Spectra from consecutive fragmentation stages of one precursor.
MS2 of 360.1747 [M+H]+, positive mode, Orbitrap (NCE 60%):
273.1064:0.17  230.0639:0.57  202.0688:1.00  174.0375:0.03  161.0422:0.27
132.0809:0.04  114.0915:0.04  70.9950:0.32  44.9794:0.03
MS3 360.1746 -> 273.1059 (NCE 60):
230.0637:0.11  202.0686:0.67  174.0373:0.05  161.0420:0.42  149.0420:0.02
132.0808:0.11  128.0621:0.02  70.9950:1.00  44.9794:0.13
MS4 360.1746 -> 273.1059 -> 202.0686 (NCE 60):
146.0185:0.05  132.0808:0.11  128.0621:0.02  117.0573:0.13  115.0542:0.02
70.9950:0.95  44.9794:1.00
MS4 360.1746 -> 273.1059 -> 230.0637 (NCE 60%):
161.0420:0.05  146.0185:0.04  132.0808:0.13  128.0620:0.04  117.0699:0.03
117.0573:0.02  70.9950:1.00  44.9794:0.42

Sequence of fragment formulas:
C19H26N3O2S+ -(C4H9NO)-> C15H17N2OS+ -(C3H5NO)-> C12H12NS+
C19H26N3O2S+ -(C4H9NO)-> C15H17N2OS+ -(C2H5N)-> C13H12NOS+
1. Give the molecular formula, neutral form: C19H25N3O2S
2. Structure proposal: CCc1ccc(-c2nc(C)c(C(=O)NCCN3CCOCC3)s2)cc1
